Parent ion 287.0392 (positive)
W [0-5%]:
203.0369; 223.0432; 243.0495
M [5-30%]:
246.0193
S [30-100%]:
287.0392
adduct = [M+H]+
formula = C12H9ClF2N2O2
precursor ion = C12H10ClF2N2O2+
fragments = 246.0193 C12H7ClN2O2+
rdbe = 8
groups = carboxylic acid, benzene ring, pyrazole, aryl chloride
smiles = Cc1nn(-c2cccc(Cl)c2)c(C(F)F)c1C(=O)O
instrument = Orbitrap ID-X
collision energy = NCE 20
